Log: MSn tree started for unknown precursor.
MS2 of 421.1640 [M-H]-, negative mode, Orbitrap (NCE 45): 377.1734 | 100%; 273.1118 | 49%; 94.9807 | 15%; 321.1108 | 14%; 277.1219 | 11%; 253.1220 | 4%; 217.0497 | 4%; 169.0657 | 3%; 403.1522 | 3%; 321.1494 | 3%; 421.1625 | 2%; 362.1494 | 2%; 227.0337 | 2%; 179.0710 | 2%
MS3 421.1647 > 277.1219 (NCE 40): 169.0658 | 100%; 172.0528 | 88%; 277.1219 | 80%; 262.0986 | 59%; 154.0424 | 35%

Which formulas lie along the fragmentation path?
C25H25O6- -(C6H8O4)-> C19H17O2-
Elemental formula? C25H26O6. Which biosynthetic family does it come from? Shikimates and Phenylpropanoids / Coumarins. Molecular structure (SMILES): CC1Oc2c(c(O)c3c(c2C(CC(=O)O)c2ccccc2)OC(C)(C)C=C3)C(=O)C1C. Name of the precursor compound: 3-[(7S,8S)-5-hydroxy-2,2,7,8-tetramethyl-6-oxo-7,8-dihydropyrano[3,2-g]chromen-10-yl]-3-phenylpropanoic acid. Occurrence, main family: Calophyllaceae.
